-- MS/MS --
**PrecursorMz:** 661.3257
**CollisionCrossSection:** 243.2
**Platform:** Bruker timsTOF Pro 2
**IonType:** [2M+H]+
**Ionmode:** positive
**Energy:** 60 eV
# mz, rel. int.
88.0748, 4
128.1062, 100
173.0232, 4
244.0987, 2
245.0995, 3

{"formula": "C18H22N2O4", "fragments": "173.0232 C10H5O3+; 128.1062 C7H14NO+; 88.0748 C4H10NO+", "smiles": "CC(C)(CNC(=O)c1coc2ccccc2c1=O)N1CCOCC1"}
